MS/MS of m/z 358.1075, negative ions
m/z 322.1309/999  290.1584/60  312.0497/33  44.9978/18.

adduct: [M+Cl]-
formula: C17H17N5O2
fragments: 322.1309 C17H16N5O2-
smiles: c1ccc(C(OC)C(=O)Nc2cccc(-c3nnnn3C)c2)cc1
instrument: Orbitrap ID-X
collision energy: NCE 20%
